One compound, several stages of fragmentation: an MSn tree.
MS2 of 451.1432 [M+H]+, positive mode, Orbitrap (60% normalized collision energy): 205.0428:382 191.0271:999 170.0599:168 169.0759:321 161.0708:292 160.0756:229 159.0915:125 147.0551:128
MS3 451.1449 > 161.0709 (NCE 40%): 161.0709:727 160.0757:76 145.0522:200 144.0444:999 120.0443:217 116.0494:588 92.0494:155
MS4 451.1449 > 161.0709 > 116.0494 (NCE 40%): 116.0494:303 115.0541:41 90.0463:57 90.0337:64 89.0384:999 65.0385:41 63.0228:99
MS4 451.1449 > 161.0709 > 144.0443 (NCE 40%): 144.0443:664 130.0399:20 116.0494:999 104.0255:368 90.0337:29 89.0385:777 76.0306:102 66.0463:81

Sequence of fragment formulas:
C23H23N4O4S+ -(C14H14N2O3S)-> C9H9N2O+ -(CH3NO)-> C8H6N+
C23H23N4O4S+ -(C14H14N2O3S)-> C9H9N2O+ -(H3N)-> C9H6NO+
1. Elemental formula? C23H22N4O4S
2. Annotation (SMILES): COC(=O)C(Cc1c[nH]c2ccccc12)NC(=O)CSCc1nc(=O)c2ccccc2[nH]1
3. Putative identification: methyl rac-(2S)-3-(1H-indol-3-yl)-2-[[2-[(4-oxo-3H-quinazolin-2-yl)methylsulfanyl]acetyl]amino]propanoate
